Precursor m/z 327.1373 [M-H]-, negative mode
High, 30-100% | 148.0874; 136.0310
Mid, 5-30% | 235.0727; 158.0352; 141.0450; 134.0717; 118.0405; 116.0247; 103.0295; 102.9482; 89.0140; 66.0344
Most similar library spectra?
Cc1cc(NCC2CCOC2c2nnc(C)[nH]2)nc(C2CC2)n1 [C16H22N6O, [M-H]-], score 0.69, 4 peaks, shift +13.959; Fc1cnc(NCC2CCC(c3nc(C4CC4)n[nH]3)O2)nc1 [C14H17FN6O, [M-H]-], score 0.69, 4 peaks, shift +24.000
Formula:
C16H17FN6O
Write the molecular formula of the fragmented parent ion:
C16H16FN6O-
Assign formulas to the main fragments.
158.0352 C8H4N3O-, 148.0874 C8H10N3-, 136.0310 C6H3FN3-, 134.0717 C7H8N3-, 118.0405 C6H4N3-, 116.0247 C6H2N3-, 103.0295 C6H3N2-, 89.0140 C5HN2-
Going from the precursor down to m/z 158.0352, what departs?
C8H12FN3
Output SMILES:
N#Cc1cnc(NCC2CCC(c3nc(C4CC4)n[nH]3)O2)c(F)c1
MS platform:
Orbitrap ID-X
Energy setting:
60% (normalized)
